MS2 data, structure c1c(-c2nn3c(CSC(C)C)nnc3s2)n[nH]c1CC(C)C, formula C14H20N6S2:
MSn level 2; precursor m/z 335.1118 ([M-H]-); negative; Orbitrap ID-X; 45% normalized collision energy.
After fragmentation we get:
high, 30-100%: 148.0872 | mid, 5-30%: 57.9751,105.0326,162.0902,260.0838,335.1107 | low, 0-5%: 75.0268,119.0357,163.0980
